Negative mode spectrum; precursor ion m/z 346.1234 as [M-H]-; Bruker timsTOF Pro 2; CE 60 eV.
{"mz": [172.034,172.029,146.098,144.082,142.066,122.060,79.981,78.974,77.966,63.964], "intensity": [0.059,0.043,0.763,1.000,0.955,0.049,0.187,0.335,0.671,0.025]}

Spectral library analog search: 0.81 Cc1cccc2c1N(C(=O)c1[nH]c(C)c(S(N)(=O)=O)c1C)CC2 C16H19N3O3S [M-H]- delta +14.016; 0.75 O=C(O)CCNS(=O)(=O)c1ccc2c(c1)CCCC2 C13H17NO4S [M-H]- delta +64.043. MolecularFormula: C17H21N3O3S. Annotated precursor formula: C17H20N3O3S-. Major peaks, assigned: 146.098 C10H12N-; 144.082 C10H10N-; 142.066 C10H8N-; 78.974 HNO2S-; 77.966 NO2S-. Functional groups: amide, sulfonamide, benzene ring. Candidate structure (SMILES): Cc1ccc2c(c1)N(C(=O)c1[nH]c(C)c(S(N)(=O)=O)c1C)CCC2.
